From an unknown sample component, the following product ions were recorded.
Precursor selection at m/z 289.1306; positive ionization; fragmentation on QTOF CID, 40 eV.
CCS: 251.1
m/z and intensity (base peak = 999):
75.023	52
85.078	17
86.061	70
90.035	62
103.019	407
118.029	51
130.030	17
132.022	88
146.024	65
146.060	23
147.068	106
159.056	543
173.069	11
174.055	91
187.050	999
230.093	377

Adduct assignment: [M+H]+
Which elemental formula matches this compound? C14H16N4O3
What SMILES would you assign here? CC(=O)NCCNC(=O)c1ccc(-c2nc(C)no2)cc1
Name: N-(2-{[4-(3-methyl-1,2,4-oxadiazol-5-yl)phenyl]formamido}ethyl)acetamide
